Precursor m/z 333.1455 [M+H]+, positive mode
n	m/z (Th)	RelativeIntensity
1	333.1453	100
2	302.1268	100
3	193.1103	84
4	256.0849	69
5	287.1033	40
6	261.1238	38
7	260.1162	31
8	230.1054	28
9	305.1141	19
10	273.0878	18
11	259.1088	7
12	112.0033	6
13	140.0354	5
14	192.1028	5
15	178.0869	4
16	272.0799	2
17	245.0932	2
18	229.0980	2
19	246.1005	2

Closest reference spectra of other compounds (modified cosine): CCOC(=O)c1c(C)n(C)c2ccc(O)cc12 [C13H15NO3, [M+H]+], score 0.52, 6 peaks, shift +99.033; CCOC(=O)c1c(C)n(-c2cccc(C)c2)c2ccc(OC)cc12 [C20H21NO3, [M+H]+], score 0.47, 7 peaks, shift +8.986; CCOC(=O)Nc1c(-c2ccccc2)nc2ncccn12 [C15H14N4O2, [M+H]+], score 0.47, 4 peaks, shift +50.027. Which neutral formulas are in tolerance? C14H27ClF2O2S (-1.8 ppm), C17H20N2O5 (+3.0 ppm), C12H21ClN6O3 (+5.6 ppm); 58 CHNOPSFCl formulas within 10 ppm. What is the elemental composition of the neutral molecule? C17H20N2O5. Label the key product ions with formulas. 302.1268 C16H18N2O4+, 287.1033 C15H15N2O4+, 261.1238 C14H17N2O3+, 256.0849 C14H12N2O3+, 193.1103 C11H15NO2+. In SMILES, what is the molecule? CCOc1nc(C(=O)N2CCCc3cc(OC)cc(OC)c32)co1. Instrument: Bruker timsTOF Pro 2. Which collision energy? 20 eV. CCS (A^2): 176.7.
